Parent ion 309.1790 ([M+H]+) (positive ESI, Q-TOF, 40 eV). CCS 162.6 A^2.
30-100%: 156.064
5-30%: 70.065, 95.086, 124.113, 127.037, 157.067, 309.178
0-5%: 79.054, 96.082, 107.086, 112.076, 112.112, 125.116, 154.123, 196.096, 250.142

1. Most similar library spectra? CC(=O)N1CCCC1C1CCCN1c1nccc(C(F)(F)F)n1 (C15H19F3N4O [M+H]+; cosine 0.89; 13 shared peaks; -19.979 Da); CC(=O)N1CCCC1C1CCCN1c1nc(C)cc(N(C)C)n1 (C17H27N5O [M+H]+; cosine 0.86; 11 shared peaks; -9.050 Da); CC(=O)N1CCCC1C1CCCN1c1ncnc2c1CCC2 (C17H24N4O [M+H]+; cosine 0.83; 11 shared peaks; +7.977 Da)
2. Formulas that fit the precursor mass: C9H21FN8O3 (-1.1 ppm), C14H23F3N2O2 (+1.8 ppm), C12H28N4OS2 (+4.1 ppm), C16H30ClFS (-7.6 ppm), C14H29ClN2OS (+9.1 ppm); 23 CHNOPSFCl formulas within 10 ppm
3. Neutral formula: C14H23F3N2O2
4. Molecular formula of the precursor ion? C14H24F3N2O2+
5. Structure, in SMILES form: CC(=O)N1CCCC1C1CCCN1CCOCC(F)(F)F
